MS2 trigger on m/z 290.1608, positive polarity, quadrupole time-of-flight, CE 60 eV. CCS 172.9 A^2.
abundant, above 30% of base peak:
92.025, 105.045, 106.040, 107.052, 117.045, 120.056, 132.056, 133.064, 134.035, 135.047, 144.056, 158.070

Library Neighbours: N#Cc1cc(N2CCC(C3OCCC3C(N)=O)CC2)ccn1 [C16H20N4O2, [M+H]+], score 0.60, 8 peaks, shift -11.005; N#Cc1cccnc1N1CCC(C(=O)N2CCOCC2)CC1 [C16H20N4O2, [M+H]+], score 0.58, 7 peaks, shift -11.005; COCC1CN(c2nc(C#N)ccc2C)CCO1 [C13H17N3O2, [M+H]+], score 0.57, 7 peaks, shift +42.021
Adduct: [M+H]+
Neutral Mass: 289.1539
Candidate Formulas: C14H19N5O2 (-1.2 ppm), C13H23NO6 (+3.4 ppm), C13H24ClN3O2 (-7.5 ppm); 13 CHNOPSFCl formulas within 10 ppm
Formula: C14H19N5O2
Fragments: 144.056 C8H6N3+, 132.056 C7H6N3+, 120.056 C6H6N3+, 106.040 C5H4N3+, 105.045 C6H5N2+, 92.025 C4H2N3+
Name: 2-[(3R,4S)-3,4-dimethoxypyrrolidin-1-yl]-6-(2-methyl-1H-imidazol-1-yl)pyrazine
Smiles: COC1CN(c2cncc(-n3ccnc3C)n2)CC1OC
